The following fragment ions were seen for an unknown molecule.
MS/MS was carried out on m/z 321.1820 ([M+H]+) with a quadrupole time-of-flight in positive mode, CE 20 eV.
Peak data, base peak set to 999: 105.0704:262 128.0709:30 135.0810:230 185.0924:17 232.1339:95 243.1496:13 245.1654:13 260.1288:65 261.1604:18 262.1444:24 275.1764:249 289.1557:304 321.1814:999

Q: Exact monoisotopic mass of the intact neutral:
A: 320.1736
Q: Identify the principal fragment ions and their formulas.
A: 289.1557 C16H21N2O3+, 275.1764 C16H23N2O2+, 260.1288 C15H18NO3+, 232.1339 C14H18NO2+, 135.0810 C9H11O+, 128.0709 C6H10NO2+, 105.0704 C8H9+
Q: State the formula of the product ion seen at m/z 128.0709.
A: C6H10NO2+
Q: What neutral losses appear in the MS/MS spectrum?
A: CH4O (methanol) to 289.1557, CH2O2 (formic acid (or H2O + CO)) to 275.1764
Q: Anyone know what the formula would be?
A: C17H24N2O4
Q: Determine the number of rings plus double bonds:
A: 7
Q: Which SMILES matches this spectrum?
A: CNC(=O)C1CCC(C(=O)O)N(Cc2cccc(COC)c2)C1
Q: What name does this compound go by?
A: (2S,5S)-1-{[3-(methoxymethyl)phenyl]methyl}-5-(methylcarbamoyl)piperidine-2-carboxylic acid
